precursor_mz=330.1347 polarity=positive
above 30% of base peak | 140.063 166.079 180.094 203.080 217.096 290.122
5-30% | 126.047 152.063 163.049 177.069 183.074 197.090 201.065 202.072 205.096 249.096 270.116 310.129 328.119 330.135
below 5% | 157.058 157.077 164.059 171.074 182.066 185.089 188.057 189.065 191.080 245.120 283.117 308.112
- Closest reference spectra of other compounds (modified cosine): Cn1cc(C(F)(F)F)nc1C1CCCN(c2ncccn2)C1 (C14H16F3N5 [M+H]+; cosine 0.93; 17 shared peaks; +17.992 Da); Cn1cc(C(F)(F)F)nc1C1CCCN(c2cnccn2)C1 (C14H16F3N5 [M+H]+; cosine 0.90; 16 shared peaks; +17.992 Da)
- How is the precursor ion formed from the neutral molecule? [M+H]+
- Identify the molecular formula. C14H15F4N5
- Peak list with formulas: 290.122 C14H14F2N5+; 217.096 C10H12F3N2+; 203.080 C9H10F3N2+; 166.079 C8H9FN3+; 140.063 C6H7FN3+
- Structure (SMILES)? Cn1cc(C(F)(F)F)nc1C1CCCN(c2ncc(F)cn2)C1
- Library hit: 5-fluoro-2-{3-[1-methyl-4-(trifluoromethyl)-1H-imidazol-2-yl]piperidin-1-yl}pyrimidine
- Instrument: Bruker timsTOF Pro 2
- Collision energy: 40 eV
